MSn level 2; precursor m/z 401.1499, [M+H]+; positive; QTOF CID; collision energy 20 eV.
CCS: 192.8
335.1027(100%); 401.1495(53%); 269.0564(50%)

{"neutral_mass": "400.1423", "formula": "C24H20N2O4", "precursor_ion": "C24H21N2O4+", "fragments": "335.1027 C19H15N2O4+, 269.0564 C14H9N2O4+", "smiles": "O=C1C2C3C=CC(C3)C2C(=O)N1c1cccc(N2C(=O)C3C4C=CC(C4)C3C2=O)c1"}
